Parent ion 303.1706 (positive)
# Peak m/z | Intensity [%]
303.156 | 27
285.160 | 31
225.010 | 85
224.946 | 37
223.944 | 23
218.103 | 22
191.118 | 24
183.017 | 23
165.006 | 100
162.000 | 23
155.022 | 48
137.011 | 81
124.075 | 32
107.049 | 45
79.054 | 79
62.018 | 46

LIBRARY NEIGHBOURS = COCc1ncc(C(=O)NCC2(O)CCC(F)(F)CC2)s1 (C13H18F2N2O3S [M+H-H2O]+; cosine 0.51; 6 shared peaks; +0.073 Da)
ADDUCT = [M+H]+
FORMULA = C17H22N2O3
GROUPS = alcohol; urea; benzene ring; furan
SMILES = O=C(NCCCc1ccccc1)NCCC(O)c1ccoc1
INSTRUMENT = Orbitrap ID-X
COLLISION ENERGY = merged NCE 20/30/60
